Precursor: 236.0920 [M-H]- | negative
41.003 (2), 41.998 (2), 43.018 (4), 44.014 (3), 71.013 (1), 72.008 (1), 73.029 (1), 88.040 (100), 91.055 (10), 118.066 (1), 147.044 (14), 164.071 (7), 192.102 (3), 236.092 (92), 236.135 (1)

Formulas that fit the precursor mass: C7H16ClN5O2 (+0.1 ppm), C6H16N5O3P (+0.8 ppm), C12H15NO4 (-3.5 ppm); 5 CHNOPSFCl formulas within 5 ppm. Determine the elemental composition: C12H15NO4. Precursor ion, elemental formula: C12H14NO4-. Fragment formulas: 147.044 C9H7O2-; 91.055 C7H7-; 88.040 C3H6NO2-. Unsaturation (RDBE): 6. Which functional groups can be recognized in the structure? carboxylic acid, amide, alcohol, benzene ring. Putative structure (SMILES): CC(O)C(=O)NC(Cc1ccccc1)C(=O)O. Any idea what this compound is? N-lactoyl-phenylalanine. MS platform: Orbitrap ID-X. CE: stepped or merged NCE 20/30/60.
